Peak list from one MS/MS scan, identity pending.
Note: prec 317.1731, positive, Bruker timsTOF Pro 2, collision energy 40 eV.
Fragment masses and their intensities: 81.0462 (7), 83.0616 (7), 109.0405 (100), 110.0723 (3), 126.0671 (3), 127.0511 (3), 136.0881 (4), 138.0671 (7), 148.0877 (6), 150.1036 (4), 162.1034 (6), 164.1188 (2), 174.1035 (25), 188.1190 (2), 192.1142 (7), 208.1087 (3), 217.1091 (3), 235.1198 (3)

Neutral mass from [M+H]+: 317.1731 - 1.0073 = 316.1658 Da.
10 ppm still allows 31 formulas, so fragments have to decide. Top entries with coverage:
C12H21FN6O3 -0.3 ppm, 100%
C13H25N4O3P -1.9 ppm, 97%
C14H25ClN4O2 -2.5 ppm, 88%
C15H20N6O2 +3.3 ppm, 100%
C10H21ClN10 +6.0 ppm, 99%
C15H20N6O2 and C12H21FN6O3 tie on the fragments. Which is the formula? C15H20N6O2 (+3.3 ppm, RDBE 9).
Subformula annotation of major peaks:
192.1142 C10H14N3O+, loss of C5H7N3O
174.1035 C10H12N3+, loss of C5H9N3O2
162.1034 C9H12N3+, loss of C6H9N3O2
150.1036 C8H12N3+, loss of C7H9N3O2
148.0877 C8H10N3+, loss of C7H11N3O2
138.0671 C6H8N3O+, loss of C9H13N3O
109.0405 C5H5N2O+, loss of C10H16N4O
83.0616 C4H7N2+, loss of C11H14N4O2
81.0462 C4H5N2+, loss of C11H16N4O2
Substructures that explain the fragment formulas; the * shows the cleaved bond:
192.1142 *CC1CCC(c2nc(C3CC3)n[nH]2)O1
150.1036 *CCC(*)c1nc(C2CC2)n[nH]1
148.0877 *CCC(*)c1nc(C2CC2)n[nH]1
138.0671 *CNC(=O)c1cncn1C
With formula C15H20N6O2, the structure that explains the spectrum is Cn1cncc1C(=O)NCC1CCC(c2nc(C3CC3)n[nH]2)O1.
A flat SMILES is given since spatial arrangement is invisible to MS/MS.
